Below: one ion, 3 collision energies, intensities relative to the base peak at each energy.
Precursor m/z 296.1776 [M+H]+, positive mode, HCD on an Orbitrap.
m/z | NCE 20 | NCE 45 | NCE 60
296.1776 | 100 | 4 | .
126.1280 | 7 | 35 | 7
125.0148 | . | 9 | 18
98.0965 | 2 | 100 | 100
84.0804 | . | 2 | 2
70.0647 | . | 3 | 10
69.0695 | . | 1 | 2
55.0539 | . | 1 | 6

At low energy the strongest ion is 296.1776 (C17H27ClNO+), but at high energy 98.0965 (C6H12N+) outgrows it.
Q: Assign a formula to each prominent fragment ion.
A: 126.1280 C8H16N+, 125.0148 C7H6Cl+, 98.0965 C6H12N+
Q: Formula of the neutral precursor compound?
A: C17H26ClNO
Q: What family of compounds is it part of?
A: Benzene and substituted derivatives / Halobenzenes
Q: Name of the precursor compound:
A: Pitolisant
Q: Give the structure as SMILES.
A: Clc1ccc(CCCOCCCN2CCCCC2)cc1
